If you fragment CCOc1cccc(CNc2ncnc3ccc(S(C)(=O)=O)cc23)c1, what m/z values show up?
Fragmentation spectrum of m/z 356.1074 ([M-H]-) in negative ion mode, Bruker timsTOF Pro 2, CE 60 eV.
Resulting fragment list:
78.9863 8 / 115.0302 13 / 118.0301 100 / 141.0325 28 / 142.0404 14 / 193.0067 14 / 205.0634 11 / 220.0187 21 / 220.0879 17 / 221.0701 18 / 232.0637 12 / 233.0611 21 / 246.0675 12 / 247.0750 28 / 248.0826 75 / 264.0775 10
